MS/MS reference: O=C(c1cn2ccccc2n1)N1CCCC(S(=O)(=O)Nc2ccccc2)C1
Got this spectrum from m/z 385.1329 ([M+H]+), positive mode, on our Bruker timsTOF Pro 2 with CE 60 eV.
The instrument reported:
145.0405 (1.000) "C8H5N2O+"
117.0455 (0.428) "C7H5N2+"
132.0691 (0.186)
90.0348 (0.137) "C6H4N+"
118.0529 (0.082) "C7H6N2+"
131.0611 (0.027)
Collision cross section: 187.7
